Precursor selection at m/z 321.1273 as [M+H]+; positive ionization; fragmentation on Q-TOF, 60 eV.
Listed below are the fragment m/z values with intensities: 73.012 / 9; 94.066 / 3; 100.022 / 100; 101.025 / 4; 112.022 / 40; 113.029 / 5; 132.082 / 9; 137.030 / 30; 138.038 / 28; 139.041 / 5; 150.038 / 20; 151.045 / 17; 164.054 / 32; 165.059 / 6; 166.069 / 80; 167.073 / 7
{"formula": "C16H20N2O3S", "smiles": "COCc1ccc(C(=O)NC2(c3nc(C)cs3)CCCC2)o1", "name": "5-(methoxymethyl)-N-[1-(4-methyl-1,3-thiazol-2-yl)cyclopentyl]furan-2-carboxamide"}
